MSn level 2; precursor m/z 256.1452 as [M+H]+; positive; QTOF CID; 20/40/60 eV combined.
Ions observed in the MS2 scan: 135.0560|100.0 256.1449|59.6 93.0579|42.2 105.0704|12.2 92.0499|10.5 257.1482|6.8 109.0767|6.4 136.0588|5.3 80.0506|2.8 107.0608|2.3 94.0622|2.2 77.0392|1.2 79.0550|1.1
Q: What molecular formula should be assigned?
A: C15H17N3O
Q: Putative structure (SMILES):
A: Cc1ccc(CNC(=O)NCc2cccnc2)cc1
